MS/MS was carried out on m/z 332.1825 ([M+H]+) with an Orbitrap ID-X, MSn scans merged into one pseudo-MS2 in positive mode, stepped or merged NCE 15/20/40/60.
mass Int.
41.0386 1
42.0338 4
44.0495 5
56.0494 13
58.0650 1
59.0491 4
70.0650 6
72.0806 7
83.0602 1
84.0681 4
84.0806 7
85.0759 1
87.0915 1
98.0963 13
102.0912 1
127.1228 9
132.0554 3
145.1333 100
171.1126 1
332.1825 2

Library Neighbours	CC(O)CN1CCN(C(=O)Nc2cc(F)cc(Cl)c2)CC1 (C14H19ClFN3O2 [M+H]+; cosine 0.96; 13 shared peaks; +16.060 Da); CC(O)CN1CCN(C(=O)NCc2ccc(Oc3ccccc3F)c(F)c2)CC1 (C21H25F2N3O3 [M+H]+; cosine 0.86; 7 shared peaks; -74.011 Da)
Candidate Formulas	C15H21N7O2 (-1.4 ppm), C17H24F3NO2 (-2.1 ppm), C12H27F2N3O3S (+3.3 ppm), C10H24F3N7S (-4.2 ppm), C8H26FN9S2 (+4.7 ppm); 15 CHNOPSFCl formulas within 5 ppm
Formula	C15H21N7O2
Rdbe	9
Smiles	CC(O)CN1CCN(C(=O)Nc2ccc(-n3cnnn3)cc2)CC1
